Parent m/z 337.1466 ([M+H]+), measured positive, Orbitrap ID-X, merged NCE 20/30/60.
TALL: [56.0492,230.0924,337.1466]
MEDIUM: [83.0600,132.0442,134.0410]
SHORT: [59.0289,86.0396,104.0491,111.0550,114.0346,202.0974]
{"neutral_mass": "336.1398", "precursor_ion": "C16H19F2N4O2+", "fragments": "230.0924 C12H12N3O2+, 134.0410 C5H6F2NO+, 83.0600 C4H7N2+, 56.0492 C3H6N+", "formula": "C16H18F2N4O2", "rdbe": "9", "groups": "urea, benzene ring, pyrrolidine, pyrazole", "smiles": "FC1(F)CCN(C(=O)Nc2c(C)n(C)n(-c3ccccc3)c2=O)C1"}
